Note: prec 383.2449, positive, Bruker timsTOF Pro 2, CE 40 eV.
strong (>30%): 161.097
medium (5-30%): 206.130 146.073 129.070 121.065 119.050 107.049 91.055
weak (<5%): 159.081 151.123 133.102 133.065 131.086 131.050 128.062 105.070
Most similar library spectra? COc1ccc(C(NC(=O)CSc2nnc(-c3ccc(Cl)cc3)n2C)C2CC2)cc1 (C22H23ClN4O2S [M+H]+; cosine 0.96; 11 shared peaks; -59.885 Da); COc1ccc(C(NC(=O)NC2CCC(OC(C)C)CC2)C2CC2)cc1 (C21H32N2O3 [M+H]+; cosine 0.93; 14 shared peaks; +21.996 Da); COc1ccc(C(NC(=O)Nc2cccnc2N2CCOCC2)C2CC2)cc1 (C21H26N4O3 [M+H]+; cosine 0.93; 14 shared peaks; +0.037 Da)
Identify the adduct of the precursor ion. [M+H]+
State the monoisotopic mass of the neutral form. 382.2369
Formulas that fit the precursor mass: C17H33F3N4S (-0.5 ppm), C22H30N4O2 (+2.0 ppm), C18H38O6S (-3.4 ppm), C17H30F4N4O (+5.4 ppm), C18H26N10 (+9.0 ppm); 43 CHNOPSFCl formulas within 10 ppm
Which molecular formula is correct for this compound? C22H30N4O2
Formula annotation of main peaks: 206.130 C11H16N3O+, 161.097 C11H13O+, 146.073 C8H8N3+, 129.070 C10H9+, 121.065 C8H9O+, 119.050 C8H7O+, 107.049 C7H7O+, 91.055 C7H7+
Output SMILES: COc1ccc(C(NC(=O)N2CCc3c(nc(C(C)C)n3C)C2)C2CC2)cc1
